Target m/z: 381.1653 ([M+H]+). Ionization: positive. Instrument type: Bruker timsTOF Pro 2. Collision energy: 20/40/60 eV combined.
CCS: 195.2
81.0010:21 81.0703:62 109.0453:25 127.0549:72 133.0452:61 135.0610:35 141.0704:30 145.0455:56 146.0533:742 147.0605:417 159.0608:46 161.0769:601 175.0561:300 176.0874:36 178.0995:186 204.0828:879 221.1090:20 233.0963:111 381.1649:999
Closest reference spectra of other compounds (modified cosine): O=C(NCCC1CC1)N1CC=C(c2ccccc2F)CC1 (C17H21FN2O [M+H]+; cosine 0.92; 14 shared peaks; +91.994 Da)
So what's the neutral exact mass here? 380.1570
Formula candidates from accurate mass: C19H25FN2O3S (+2.7 ppm), C17H22F2N6S (-3.8 ppm), C12H26F2N2O9 (-6.9 ppm), C13H26Cl2N8O (-6.9 ppm); 104 CHNOPSFCl formulas within 10 ppm
What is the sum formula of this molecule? C19H25FN2O3S
Interpreted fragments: 204.0828 C12H11FNO+; 175.0561 C11H8FO+; 161.0769 C11H10F+; 147.0605 C10H8F+; 146.0533 C10H7F+; 145.0455 C10H6F+; 133.0452 C9H6F+; 81.0703 C6H9+
Proposed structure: CS(=O)(=O)C1CCC(NC(=O)N2CC=C(c3ccc(F)cc3)CC2)CC1
